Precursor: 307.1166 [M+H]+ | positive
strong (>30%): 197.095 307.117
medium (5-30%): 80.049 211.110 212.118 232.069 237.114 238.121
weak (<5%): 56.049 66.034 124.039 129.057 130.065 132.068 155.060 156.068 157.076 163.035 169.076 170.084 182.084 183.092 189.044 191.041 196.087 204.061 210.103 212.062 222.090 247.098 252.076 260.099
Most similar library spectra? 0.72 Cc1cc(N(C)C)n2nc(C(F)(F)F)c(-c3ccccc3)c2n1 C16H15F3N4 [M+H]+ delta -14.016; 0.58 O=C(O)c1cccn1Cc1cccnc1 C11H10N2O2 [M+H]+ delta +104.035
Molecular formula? C15H13F3N4
Top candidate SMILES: C(F)(F)(F)c1nn2c(NC)cc(C)nc2c1-c1ccccc1
Instrument: Orbitrap ID-X, MSn scans merged into one pseudo-MS2
Energy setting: merged NCE 20/40/60
